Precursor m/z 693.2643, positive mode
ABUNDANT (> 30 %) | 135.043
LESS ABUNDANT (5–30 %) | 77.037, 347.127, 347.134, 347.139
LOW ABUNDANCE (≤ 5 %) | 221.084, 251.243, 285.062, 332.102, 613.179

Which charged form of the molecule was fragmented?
[2M+H]+
Which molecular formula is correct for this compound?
C16H18N4O5
Which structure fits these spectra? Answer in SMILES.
CN(Cc1ccc2c(c1)OCO2)C(=O)c1cn(C2COCC2O)nn1
Which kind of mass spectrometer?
Bruker timsTOF Pro 2
CE:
stepped 20/40/60 eV
CCS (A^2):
249.0
